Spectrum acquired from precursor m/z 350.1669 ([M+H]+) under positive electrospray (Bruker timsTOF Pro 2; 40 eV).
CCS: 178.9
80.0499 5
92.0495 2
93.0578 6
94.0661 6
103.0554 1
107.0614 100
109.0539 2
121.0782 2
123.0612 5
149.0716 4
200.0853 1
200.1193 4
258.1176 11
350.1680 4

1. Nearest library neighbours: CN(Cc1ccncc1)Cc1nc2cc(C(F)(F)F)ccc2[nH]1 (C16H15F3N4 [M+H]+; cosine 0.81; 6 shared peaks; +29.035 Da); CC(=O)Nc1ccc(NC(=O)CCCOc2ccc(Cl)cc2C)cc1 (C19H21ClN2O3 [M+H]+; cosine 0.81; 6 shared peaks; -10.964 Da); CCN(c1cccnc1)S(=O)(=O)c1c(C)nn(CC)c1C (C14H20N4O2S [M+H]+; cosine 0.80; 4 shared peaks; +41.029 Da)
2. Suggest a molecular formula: C21H20FN3O
3. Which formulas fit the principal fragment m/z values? 258.1176 C15H15FN2O+; 149.0716 C8H9N2O+; 123.0612 C8H8F+; 93.0578 C6H7N+; 80.0499 C5H6N+
4. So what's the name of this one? 3-(2-fluorophenyl)-N-[(pyridin-3-yl)methyl]-N-[(pyridin-4-yl)methyl]propanamide
5. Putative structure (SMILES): O=C(CCc1ccccc1F)N(Cc1ccncc1)Cc1cccnc1
